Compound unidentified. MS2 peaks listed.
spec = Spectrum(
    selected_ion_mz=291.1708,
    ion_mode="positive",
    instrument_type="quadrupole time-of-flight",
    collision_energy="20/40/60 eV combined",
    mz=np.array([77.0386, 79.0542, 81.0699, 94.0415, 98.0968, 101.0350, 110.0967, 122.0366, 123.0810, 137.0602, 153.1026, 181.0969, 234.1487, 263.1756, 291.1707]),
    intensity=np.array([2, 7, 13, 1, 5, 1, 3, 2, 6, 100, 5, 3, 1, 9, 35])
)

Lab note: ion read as [M+H]+, so M = 291.1708 - 1.0073 = 290.1635 Da.
Neutral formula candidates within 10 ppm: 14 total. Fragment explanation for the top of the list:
C9H22N8OS -0.7 ppm, 99%
C16H22N2O3 +1.7 ppm, 100%
C11H23ClN6O +4.6 ppm, 98%
C10H23N6O2P +5.2 ppm, 100%
C9H19FN8O2 +7.0 ppm, 100%
Coverage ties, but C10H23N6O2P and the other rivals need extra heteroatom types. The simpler C16H22N2O3 is right (+1.7 ppm; RDBE 7).
Peak-by-peak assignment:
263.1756 C15H23N2O2+, loss of carbon monoxide (CO)
181.0969 C9H13N2O2+, loss of C7H10O
153.1026 C8H13N2O+, loss of C8H10O2
137.0602 C8H9O2+, loss of C8H14N2O
123.0810 C8H11O+, loss of C8H12N2O2
98.0968 C6H12N+, loss of C10H11NO3
81.0699 C6H9+, loss of C10H14N2O3
79.0542 C6H7+, loss of C10H16N2O3
Give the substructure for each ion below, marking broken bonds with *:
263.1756 *CN(C(=O)c1cc(C)c(CC)o1)C1CCCCC1N*
181.0969 *C(=O)N1CC(=O)NC2CCCCC21
153.1026 *N1CC(=O)NC2CCCCC21
137.0602 *C(=O)c1cc(C)c(CC)o1
Which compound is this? 4-(5-ethyl-4-methylfuran-2-carbonyl)-decahydroquinoxalin-2-one, C16H22N2O3, SMILES CCc1oc(C(=O)N2CC(=O)NC3CCCCC32)cc1C.
